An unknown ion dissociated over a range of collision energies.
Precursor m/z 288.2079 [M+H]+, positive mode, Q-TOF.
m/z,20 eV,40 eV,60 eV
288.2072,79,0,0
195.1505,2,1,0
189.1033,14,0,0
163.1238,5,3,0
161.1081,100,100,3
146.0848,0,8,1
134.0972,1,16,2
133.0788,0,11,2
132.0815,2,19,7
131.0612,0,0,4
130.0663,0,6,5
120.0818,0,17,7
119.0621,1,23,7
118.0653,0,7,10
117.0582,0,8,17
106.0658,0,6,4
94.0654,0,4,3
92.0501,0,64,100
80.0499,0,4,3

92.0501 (C6H6N+) becomes the base peak at high energy, while 161.1081 (C10H13N2+) holds that role at low energy.
Question: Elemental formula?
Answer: C17H25N3O
Question: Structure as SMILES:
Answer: O=C(CN(Cc1ccccn1)C1CC1)N1CCCCCC1
